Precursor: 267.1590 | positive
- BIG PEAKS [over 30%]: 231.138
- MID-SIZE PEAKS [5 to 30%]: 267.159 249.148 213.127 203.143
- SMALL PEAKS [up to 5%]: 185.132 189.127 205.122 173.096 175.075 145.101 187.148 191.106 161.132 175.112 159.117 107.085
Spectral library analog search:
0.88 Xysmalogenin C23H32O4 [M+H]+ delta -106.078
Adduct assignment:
[M+H]+
So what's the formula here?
C15H22O4
Label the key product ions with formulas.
249.148 C15H21O3+, 231.138 C15H19O2+, 213.127 C15H17O+, 203.143 C14H19O+, 185.132 C14H17+
Biosynthetic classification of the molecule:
Terpenoids / Sesquiterpenoids / Guaiane sesquiterpenoids
Report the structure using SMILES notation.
CC1=C2CC3C(CCC3(C)O)C(C)(O)CC2OC1=O
Name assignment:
Zedoalactone c
MS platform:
Orbitrap ID-X
CE:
NCE 20
